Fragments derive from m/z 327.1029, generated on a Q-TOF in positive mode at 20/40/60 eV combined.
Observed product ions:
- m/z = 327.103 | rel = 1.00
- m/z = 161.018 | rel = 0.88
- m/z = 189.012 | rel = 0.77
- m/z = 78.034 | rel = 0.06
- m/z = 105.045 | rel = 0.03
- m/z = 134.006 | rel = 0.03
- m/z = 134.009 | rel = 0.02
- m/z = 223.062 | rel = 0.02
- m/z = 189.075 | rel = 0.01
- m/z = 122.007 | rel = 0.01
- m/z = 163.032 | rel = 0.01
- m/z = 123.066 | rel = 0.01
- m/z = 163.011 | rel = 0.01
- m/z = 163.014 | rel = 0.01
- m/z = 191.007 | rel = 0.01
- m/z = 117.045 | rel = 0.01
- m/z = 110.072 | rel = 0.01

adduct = [M+H]+
candidate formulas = C10H18N2O10 (-1.6 ppm), C15H14N6OS (+2.0 ppm), C11H22N2O5S2 (-4.3 ppm); 75 CHNOPSFCl formulas within 10 ppm
formula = C15H14N6OS
smiles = Cc1nnc2n1CCN(C(=O)c1cnc(-c3ccccn3)s1)C2
